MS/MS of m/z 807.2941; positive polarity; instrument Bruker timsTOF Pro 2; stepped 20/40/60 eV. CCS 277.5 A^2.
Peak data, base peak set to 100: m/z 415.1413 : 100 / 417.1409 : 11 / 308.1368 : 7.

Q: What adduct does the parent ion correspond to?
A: [2M+Na]+
Q: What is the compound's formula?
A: C18H24N4O4S
Q: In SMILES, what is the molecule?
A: COc1ccc(C)cc1CNC(=O)C1c2cnn(C)c2CCN1S(C)(=O)=O
